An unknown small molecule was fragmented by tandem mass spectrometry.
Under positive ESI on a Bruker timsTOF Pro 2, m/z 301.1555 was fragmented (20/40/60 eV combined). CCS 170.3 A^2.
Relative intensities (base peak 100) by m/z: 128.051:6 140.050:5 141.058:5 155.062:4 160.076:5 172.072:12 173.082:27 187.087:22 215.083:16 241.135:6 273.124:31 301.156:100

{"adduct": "[M+H]+", "formula": "C17H20N2O3", "smiles": "COc1cc(CNC(=O)C2(OC)CCC2)c2ccccc2n1"}
